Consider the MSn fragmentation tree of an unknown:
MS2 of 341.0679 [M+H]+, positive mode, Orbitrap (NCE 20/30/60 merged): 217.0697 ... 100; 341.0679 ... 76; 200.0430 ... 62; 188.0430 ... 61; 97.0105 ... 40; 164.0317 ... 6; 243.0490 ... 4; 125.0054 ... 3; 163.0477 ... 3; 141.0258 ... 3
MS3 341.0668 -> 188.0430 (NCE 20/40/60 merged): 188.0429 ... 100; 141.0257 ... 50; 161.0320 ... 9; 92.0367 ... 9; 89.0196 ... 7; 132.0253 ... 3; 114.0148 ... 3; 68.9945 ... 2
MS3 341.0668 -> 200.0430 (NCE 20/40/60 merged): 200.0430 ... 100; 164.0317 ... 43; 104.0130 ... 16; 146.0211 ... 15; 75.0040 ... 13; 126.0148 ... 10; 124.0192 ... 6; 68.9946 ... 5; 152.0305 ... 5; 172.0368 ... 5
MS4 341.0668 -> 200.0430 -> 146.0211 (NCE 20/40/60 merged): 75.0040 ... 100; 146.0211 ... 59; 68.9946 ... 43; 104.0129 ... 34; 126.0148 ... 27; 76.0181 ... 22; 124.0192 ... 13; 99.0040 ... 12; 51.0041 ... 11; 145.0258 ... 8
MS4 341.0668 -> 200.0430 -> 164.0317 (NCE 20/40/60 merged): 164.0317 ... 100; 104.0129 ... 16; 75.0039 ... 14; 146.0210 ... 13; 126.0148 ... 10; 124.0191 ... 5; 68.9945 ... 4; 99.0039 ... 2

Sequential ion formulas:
C14H12F3N4OS+ -(C7H7NOS)-> C7H5F3N3+
C14H12F3N4OS+ -(C6H7NOS)-> C8H5F3N3+ -(C2H2N2)-> C6H3F3N+
- Neutral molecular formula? C14H11F3N4OS
- SMILES: O=C(Cc1ccsc1)NCc1nnc2cc(C(F)(F)F)ccn12
